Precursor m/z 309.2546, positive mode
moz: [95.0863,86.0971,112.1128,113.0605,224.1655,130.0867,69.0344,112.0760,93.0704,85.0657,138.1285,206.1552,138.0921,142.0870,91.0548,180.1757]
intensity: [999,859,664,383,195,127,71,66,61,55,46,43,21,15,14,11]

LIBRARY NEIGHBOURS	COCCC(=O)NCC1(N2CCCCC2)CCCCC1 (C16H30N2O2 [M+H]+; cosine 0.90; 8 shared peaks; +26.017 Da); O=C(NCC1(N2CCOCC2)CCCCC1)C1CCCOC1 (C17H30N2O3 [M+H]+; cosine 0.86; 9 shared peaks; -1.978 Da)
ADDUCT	[M+H]+
FORMULA	C18H32N2O2
GROUPS	amide; tertiary amine; piperidine
SMILES	CC1OCCC1C(=O)NCC1(N2CCCCC2)CCCCC1
NAME	2-methyl-N-{[1-(piperidin-1-yl)cyclohexyl]methyl}oxolane-3-carboxamide
INSTRUMENT	Bruker timsTOF Pro 2
COLLISION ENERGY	40 eV
CCS	173.1
